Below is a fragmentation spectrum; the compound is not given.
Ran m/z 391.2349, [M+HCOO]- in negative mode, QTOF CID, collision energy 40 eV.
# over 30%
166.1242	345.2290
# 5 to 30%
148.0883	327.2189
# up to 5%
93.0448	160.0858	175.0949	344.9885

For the [M+HCOO]- case the neutral comes to 391.2349 - 44.9982 = 346.2367 Da.
Formula: C19H30N4O2, -0.5 ppm, RDBE 7 (one of 14 candidates at 10 ppm).
Annotated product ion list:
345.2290 C19H29N4O2-, loss of formic acid from the adduct (CH2O2)
327.2189 C19H27N4O-, loss of CH4O3
166.1242 C10H16NO-, loss of C10H15N3O3
148.0883 C8H10N3-, loss of C12H21NO4
Candidate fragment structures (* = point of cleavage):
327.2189 *C1CC(c2nncn2C)CC1CNC(=O)C(C1CCC1)C1CCC1
166.1242 *NC(=O)C(C1CCC1)C1CCC1
148.0883 *C1CC(c2nncn2C)CC1*
Verdict: Cn1cnnc1C1CC(O)C(CNC(=O)C(C2CCC2)C2CCC2)C1 (formula C19H30N4O2).
